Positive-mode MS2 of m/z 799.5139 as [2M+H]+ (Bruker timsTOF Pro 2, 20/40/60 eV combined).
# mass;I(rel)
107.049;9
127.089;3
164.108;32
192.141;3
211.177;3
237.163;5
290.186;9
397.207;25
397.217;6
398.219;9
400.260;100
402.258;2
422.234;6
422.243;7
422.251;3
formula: C23H33N3O3
fragments: 400.260 C23H34N3O3+; 164.108 C10H14NO+; 107.049 C7H7O+
groups: amide, phenol, urea, benzene ring, piperidine
smiles: O=C(C1CCCCC1)N1CCC(NC(=O)N(Cc2cccc(O)c2)C2CC2)CC1
name: 1-(1-cyclohexanecarbonylpiperidin-4-yl)-3-cyclopropyl-3-[(3-hydroxyphenyl)methyl]urea
